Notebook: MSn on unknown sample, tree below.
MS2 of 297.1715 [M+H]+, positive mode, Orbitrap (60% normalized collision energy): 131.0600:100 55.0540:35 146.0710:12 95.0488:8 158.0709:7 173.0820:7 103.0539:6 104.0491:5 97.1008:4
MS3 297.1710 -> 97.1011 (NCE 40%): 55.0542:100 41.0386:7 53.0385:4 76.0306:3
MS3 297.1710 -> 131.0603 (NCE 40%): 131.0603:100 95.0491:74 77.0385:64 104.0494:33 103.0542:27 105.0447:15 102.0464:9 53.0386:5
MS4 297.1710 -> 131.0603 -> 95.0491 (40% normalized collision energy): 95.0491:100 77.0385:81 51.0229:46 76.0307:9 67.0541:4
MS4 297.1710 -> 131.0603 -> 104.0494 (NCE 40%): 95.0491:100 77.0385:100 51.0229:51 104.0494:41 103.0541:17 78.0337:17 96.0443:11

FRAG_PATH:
C17H21N4O+ -(C10H8N4O)-> C7H13+
C17H21N4O+ -(C9H14N2O)-> C8H7N2+ -(CHN)-> C7H6N+
1. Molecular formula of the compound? C17H20N4O
2. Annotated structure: CC1(C)CCCC1c1nc(Cc2ccc3cn[nH]c3c2)no1
